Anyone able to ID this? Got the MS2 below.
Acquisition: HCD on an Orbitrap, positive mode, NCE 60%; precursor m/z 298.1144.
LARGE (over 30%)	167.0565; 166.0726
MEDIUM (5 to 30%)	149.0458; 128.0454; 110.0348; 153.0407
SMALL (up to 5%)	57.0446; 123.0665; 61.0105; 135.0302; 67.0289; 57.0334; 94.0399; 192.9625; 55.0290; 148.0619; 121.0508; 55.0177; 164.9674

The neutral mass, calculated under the [M+H]+ assumption, is 298.1144 - 1.0073 = 297.1071 Da.
16 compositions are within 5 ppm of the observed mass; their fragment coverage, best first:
C11H15N5O5 -0.7 ppm, 98%
C11H23NO4S2 +0.9 ppm, 85%
C12H16FN5OS +3.9 ppm, 51%
C12H19N5S2 -3.6 ppm, 46%
With C11H15N5O5, the peak at m/z 148.0619 becomes C6H6N5+; with C11H23NO4S2 it stays unassigned.
The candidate C11H15N5O5 wins on explained fragment intensity; error -0.7 ppm, RDBE 7.
Interpretation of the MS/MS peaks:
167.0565 C6H7N4O2+, loss of C5H9NO3
166.0726 C6H8N5O+, loss of an anhydropentose (C5H8O4)
149.0458 C6H5N4O+, loss of C5H11NO4
Substructure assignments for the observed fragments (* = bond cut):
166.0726 *n1cnc2c(=O)nc(NC)[nH]c21
Compound: N2-methyl-guanosine. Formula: C11H15N5O5. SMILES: [nH]1c(NC)nc(=O)c2ncn(C3OC(CO)C(O)C3O)c12.
Pathway/superclass/class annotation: Carbohydrates / Nucleosides / Purine nucleos(t)ides
Isolated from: Lactobacillus acidophilus
